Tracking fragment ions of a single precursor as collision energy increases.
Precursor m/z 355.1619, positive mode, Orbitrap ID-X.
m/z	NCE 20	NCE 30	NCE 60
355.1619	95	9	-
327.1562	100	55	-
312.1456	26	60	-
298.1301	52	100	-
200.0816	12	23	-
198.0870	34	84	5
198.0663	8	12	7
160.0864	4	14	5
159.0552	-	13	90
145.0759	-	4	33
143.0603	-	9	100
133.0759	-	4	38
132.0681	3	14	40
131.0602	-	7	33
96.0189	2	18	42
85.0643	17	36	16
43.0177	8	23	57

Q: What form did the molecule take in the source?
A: [M+H]+
Q: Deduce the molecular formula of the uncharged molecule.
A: C16H18N8O2
Q: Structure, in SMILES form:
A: Cn1nnnc1-c1cccc(NC(=O)c2cn(CC3(C)COC3)nn2)c1
